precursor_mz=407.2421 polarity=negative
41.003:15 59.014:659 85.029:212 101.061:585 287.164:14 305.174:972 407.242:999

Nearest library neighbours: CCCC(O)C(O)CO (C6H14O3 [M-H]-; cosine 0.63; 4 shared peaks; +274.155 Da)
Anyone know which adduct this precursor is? [M-H]-
Mass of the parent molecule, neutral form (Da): 408.2512
Give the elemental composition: C23H36O6
Fragment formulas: 305.174 C18H25O4-, 101.061 C5H9O2-, 59.014 C2H3O2-
What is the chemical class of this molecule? Hydroxy acids and derivatives / Medium-chain hydroxy acids and derivatives
2D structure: CCC(C)C(=O)OC1CCC=C2C=CC(C)C(CCC(O)CC(O)CC(=O)O)C21
What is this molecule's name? Mevinic acid
Producer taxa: Penicillium javanicum, Penicillium citrinum
Instrument: Orbitrap ID-X
Collision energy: NCE 20
